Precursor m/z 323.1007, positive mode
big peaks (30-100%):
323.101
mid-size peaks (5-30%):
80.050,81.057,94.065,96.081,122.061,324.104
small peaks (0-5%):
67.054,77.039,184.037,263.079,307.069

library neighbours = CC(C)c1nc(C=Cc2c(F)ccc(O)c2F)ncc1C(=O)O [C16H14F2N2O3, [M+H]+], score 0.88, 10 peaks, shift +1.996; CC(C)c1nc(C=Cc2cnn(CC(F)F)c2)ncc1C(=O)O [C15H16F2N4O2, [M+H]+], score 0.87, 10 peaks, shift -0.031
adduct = [M+H]+
formula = C16H13F3N2O2
fragments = 263.079 C14H10F3N2+; 77.039 C6H5+
diagnostic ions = 77.039 = phenyl
groups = carboxylic acid; benzene ring; pyrimidine; aryl fluoride
smiles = CC(C)c1nc(C=Cc2cc(F)c(F)c(F)c2)ncc1C(=O)O
name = 4-(propan-2-yl)-2-[2-(3,4,5-trifluorophenyl)ethenyl]pyrimidine-5-carboxylic acid
instrument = Bruker timsTOF Pro 2
collision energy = stepped 20/40/60 eV
ccs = 178.0
